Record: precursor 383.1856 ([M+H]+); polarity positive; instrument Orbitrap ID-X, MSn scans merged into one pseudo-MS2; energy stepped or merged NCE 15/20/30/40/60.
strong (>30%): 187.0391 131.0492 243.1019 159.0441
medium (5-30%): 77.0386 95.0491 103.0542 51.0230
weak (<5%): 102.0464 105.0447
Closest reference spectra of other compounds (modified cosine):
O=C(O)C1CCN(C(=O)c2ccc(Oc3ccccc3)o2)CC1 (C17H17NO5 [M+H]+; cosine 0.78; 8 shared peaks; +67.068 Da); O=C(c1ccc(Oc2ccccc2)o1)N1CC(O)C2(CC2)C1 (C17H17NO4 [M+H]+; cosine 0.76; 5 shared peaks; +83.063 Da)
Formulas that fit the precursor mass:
C23H26O5 (+0.8 ppm), C24H22N4O (-2.7 ppm), C24H27FOS (+4.3 ppm), C17H35O3PS2 (+4.7 ppm), C16H28F6OS (+4.8 ppm); 38 CHNOPSFCl formulas within 5 ppm
Suggest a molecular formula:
C23H26O5
Equivalents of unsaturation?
11
Please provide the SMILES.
CC1(C)CC(=O)C2=C(C1)OC1=C(C(=O)CC(C)(C)C1)C2c1ccc(O)cc1O
